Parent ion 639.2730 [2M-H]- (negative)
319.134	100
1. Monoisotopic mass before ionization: 320.1406
2. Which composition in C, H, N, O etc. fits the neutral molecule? C13H24N2O5S
3. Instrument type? Bruker timsTOF Pro 2
4. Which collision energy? 20 eV
5. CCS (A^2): 242.7
